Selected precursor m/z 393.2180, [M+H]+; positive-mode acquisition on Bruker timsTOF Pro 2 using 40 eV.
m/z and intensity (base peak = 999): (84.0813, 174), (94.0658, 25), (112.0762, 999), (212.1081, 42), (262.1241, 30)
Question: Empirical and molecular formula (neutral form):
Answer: C24H28N2O3
Question: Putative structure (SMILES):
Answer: CC(C)C(=O)N1CCC(C(=O)Nc2cccc(-c3ccc4c(c3)CCO4)c2)CC1
